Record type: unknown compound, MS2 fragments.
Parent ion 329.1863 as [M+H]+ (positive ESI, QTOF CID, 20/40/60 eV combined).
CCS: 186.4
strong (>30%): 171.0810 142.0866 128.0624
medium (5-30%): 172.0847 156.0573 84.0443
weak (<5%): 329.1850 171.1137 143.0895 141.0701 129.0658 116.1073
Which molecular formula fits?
C19H24N2O3
Putative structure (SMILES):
COc1ccc2cc(CNC(=O)N3CC(C)OC(C)C3)ccc2c1
Compound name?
N-[(6-methoxynaphthalen-2-yl)methyl]-2,6-dimethylmorpholine-4-carboxamide
